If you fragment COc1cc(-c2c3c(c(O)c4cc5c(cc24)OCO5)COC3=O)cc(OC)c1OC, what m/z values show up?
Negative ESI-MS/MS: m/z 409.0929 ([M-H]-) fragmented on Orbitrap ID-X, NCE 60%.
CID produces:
intense (>30%): [262.0259	276.0415	277.0494	290.0210	304.0365	305.0445	319.0236	320.0312	334.0472 [C19H10O6-]]
moderate (5-30%): [247.0389	248.0467	264.0415	275.0338	292.0367	335.0549 [C19H11O6-]	349.0707 [C20H13O6-]]
